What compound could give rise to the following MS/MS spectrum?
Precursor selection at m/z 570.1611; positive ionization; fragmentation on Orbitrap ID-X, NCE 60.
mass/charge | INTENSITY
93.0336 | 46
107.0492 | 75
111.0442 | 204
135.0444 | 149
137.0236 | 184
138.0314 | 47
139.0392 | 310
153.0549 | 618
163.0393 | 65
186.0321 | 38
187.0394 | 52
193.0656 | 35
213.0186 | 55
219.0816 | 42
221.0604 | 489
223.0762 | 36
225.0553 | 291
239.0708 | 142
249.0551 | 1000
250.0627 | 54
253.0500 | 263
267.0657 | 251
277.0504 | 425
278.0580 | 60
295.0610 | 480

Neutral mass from [M+NH4]+: 570.1611 - 18.0338 = 552.1273 Da.
We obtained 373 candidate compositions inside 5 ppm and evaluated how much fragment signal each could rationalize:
C24H21ClN8O6 0.0 ppm, 100%
C21H24N6O10S -0.3 ppm, 100%
C28H24O12 +0.9 ppm, 100%
Equal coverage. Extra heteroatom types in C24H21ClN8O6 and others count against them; C28H24O12 stands (+0.9 ppm, RDBE 17).
Fragment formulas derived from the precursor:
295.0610 C17H11O5+, loss of C11H17NO7
277.0504 C17H9O4+, loss of C11H19NO8
249.0551 C16H9O3+, loss of C12H19NO9
221.0604 C15H9O2+, loss of C13H19NO10
153.0549 C8H9O3+, loss of C20H19NO9
These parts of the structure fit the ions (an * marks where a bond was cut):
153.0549 *OC(*)Cc1ccc(O)c(O)c1
The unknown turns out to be Monomethyl lithospermate; its formula is C28H24O12 and its SMILES is COC(=O)C1c2c(C=CC(=O)OC(Cc3ccc(O)c(O)c3)C(=O)O)ccc(O)c2OC1c1ccc(O)c(O)c1.
Natural-product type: Shikimates and Phenylpropanoids / Lignans
